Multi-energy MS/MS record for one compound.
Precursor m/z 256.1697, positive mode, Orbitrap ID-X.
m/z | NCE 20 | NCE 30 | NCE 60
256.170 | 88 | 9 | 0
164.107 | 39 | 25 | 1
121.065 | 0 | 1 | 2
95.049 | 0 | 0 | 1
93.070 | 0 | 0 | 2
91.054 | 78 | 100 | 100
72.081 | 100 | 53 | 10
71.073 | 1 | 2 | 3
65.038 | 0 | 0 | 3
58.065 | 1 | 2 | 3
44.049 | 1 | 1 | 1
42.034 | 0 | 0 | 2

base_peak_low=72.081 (C4H10N+); base_peak_high=91.054 (C7H7+)
Precursor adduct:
[M]+
Assign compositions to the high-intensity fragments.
164.107 C10H14NO+, 91.054 C7H7+, 72.081 C4H10N+
Neutral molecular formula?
C17H22NO+
Ontology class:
Phenylmethylamines
Any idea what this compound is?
Bephenium
Canonical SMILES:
C[N+](C)(CCOc1ccccc1)Cc1ccccc1
